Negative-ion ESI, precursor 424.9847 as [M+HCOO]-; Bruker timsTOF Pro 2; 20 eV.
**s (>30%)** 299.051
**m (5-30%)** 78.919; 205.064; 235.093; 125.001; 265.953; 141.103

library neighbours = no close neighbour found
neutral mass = 379.9864
formula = C12H17BrN2O3S2
smiles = CNC(=O)C1CCCCN1S(=O)(=O)c1cc(Br)sc1C
